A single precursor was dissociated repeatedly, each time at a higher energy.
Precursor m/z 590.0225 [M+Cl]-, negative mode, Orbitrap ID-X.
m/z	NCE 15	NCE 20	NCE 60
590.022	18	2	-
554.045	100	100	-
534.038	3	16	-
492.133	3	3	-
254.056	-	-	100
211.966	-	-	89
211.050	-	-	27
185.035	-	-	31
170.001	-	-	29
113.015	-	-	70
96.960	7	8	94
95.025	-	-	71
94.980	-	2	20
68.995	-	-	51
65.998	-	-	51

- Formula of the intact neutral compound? C22H17Cl2F6N3O3
- So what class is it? Benzene and substituted derivatives / Benzoic acids and derivatives
- Structure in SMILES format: Cc1cc(C2=NOC(c3cc(Cl)cc(Cl)c3)(C(F)(F)F)C2)ccc1C(=O)NCC(=O)NCC(F)(F)F
- What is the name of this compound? Fluralaner
